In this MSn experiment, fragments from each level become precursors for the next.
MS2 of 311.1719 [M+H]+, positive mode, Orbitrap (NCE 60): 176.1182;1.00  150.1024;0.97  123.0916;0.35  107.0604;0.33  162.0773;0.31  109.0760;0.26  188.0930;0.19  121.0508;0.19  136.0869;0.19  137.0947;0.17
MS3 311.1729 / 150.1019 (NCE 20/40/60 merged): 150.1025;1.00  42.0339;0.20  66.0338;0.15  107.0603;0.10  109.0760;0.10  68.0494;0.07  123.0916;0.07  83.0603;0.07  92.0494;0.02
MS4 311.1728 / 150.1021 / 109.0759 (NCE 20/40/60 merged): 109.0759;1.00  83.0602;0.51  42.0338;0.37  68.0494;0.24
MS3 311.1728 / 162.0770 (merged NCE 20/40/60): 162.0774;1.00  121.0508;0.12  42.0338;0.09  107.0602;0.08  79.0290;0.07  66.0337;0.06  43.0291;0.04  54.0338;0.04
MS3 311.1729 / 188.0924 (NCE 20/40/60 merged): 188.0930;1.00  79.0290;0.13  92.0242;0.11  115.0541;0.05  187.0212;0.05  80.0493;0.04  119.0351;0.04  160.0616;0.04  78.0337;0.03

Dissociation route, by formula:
C15H19N8+, minus C7H7N5 gives C8H12N3+, minus C2H3N gives C6H9N2+
C15H19N8+, minus C8H11N3 gives C7H8N5+
C15H19N8+, minus C6H9N3 gives C9H10N5+
{"formula": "C15H18N8", "smiles": "c1(N2CCN(c3ccc4nncn4n3)CC2)cc(C)nc(C)n1"}
